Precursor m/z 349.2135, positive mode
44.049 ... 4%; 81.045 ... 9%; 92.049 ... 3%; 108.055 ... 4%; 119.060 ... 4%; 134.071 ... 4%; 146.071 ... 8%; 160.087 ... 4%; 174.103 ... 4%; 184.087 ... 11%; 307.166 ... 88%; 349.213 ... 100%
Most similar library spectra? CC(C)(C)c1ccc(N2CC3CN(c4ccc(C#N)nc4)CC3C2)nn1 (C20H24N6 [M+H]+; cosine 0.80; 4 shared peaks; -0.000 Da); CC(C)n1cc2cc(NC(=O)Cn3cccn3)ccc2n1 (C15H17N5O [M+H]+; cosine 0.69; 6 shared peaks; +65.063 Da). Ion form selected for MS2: [M+H]+. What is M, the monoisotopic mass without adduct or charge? 348.2062. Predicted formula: C20H24N6. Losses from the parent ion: C3H6 (propene) to 307.166. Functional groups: benzene ring, pyrrolidine, imidazole, pyrimidine. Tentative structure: CC(C)n1c(N2CC3CN(c4ccncn4)CC3C2)nc2ccccc21. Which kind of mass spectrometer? Orbitrap ID-X, MSn scans merged into one pseudo-MS2. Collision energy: merged NCE 20/40/45/60.
